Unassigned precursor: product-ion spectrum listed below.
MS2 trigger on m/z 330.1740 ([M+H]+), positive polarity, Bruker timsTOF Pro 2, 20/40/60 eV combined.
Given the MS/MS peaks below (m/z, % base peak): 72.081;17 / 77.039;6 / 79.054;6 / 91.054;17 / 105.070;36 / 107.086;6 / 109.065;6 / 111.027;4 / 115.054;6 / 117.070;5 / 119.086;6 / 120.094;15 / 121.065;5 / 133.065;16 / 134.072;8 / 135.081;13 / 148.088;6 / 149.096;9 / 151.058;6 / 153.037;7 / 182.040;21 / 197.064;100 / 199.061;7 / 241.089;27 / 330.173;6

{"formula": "C16H27NO4S", "smiles": "CCOc1cc(C)c(C(C)C)cc1S(=O)(=O)NC(CC)CO", "name": "2-ethoxy-N-(1-hydroxybutan-2-yl)-4-methyl-5-(propan-2-yl)benzene-1-sulfonamide"}
